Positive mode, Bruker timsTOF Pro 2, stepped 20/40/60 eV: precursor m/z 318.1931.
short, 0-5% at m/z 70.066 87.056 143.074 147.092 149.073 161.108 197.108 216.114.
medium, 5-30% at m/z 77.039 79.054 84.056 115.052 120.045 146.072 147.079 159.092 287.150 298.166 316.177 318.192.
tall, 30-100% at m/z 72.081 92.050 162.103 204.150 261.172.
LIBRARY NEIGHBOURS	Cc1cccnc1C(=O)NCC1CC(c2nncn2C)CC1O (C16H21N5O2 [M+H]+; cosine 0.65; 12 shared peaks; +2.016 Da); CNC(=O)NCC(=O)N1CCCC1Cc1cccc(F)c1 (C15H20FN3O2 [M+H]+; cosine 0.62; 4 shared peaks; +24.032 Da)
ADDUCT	[M+H]+
FORMULA	C16H23N5O2
FRAGMENTS	261.172 C14H21N4O+; 204.150 C12H18N3+; 72.081 C4H10N+
GROUPS	amide, tertiary amine, urea, benzene ring, indole
SMILES	CNC(=O)NCC(=O)Nc1ccc2ccn(CCN(C)C)c2c1
